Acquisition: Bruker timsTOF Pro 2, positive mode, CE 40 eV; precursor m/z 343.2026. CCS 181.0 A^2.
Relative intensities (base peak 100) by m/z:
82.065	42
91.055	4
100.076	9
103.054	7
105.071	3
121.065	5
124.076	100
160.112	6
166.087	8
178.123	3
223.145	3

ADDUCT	[M+H]+
FORMULA	C20H26N2O3
SMILES	Cc1noc(C)c1C(C)CC(=O)N1CC(C)OCC1c1ccccc1
